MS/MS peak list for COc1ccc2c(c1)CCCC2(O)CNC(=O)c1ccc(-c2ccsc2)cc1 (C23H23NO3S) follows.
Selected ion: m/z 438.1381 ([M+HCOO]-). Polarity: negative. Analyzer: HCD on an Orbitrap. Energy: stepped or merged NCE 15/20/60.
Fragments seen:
{44.998 -> 68; 159.026 -> 74 C10H7S-; 160.052 -> 3 C10H8O2-; 175.075 -> 3 C11H11O2-; 187.021 -> 4 C11H7OS-; 214.031 -> 3; 216.047 -> 20; 392.130 -> 100 C23H22NO3S-}
